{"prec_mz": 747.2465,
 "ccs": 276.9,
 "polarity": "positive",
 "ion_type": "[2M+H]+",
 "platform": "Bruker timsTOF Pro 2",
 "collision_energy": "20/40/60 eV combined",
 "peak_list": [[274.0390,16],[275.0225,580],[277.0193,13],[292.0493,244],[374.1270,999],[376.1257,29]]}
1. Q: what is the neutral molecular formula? C19H20ClN3O3
2. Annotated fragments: 374.1270 C19H21ClN3O3+, 292.0493 C13H11ClN3O3+, 275.0225 C13H8ClN2O3+
3. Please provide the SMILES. O=C(Nc1ccc(Cl)c(C(=O)NC2CCCCC2)c1)c1cc[nH]c(=O)c1
4. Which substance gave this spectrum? N-[4-chloro-3-(cyclohexylcarbamoyl)phenyl]-2-oxo-1,2-dihydropyridine-4-carboxamide
